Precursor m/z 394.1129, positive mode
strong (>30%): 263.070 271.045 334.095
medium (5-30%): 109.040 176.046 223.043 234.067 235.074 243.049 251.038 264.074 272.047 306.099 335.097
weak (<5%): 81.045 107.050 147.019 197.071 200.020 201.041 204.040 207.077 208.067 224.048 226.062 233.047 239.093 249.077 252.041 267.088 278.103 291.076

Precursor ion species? [M+H]+. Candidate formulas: C17H14F3N5O3 (+1.9 ppm), C11H23Cl2F2N7S (-6.2 ppm), C17H26Cl2NO3P (+7.3 ppm); 146 CHNOPSFCl formulas within 10 ppm. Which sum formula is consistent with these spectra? C17H14F3N5O3. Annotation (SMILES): COc1ccc(-n2ncc(C(=O)Nc3cc(C)ccc3O)c2C(F)(F)F)nn1. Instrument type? Bruker timsTOF Pro 2. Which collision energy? 40 eV. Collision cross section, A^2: 187.9.
